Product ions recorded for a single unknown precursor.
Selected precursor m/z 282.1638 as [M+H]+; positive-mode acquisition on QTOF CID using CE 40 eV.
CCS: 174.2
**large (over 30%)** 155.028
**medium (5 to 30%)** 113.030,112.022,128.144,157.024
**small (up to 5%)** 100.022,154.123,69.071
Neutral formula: C14H23N3OS
Groups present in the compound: urea; piperidine; thiazole
Write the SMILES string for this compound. n1cc(CNC(=O)N2CCC(C(C)C)CC2)sc1C
